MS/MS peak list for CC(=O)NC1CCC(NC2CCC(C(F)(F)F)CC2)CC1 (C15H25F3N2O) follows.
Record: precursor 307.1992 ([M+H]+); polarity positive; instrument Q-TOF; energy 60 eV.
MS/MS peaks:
Abundant (30-100%): 79.0547 [C6H7+]	81.0702 [C6H9+]	98.0967 [C6H12N+] | Less abundant (5-30%): 77.0386 [C6H5+]	109.0449 [C7H6F+]	111.0609 [C7H8F+] | Low abundance (0-5%): 91.0541 [C7H7+]	95.0296	131.0671 [C7H9F2+]	140.1071 [C8H14NO+]
